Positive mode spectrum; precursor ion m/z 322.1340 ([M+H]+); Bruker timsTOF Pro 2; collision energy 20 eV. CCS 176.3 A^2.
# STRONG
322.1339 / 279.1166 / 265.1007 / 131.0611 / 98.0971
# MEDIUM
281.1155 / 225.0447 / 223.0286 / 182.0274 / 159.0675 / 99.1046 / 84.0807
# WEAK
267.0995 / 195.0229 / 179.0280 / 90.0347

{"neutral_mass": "321.1259", "formula": "C14H19N5O2S", "groups": "sulfonamide, benzene ring", "smiles": "C=C(C)CN(CC)S(=O)(=O)c1cccc(-c2nnnn2C)c1"}
